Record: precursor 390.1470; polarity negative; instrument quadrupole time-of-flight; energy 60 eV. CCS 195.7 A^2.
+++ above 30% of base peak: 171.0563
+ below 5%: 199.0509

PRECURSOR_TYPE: [M-H]-. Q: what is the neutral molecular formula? C22H21N3O4. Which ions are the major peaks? 171.0563 C10H7N2O-. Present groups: amide; benzene ring; pyrrolidine; pyrimidine. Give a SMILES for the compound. C1Oc2ccc(C3CCCN3C(=O)CCc3nc4ccccc4c(=O)[nH]3)cc2O1. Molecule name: 2-{3-[2-(1,3-dioxaindan-5-yl)pyrrolidin-1-yl]-3-oxopropyl}-3,4-dihydroquinazolin-4-one.
